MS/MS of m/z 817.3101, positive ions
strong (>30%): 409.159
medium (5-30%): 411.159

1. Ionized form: [2M+H]+
2. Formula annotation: C23H24N2O3S
3. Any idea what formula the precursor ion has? C46H49N4O6S2+
4. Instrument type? Bruker timsTOF Pro 2
5. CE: 20 eV
6. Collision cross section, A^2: 287.5
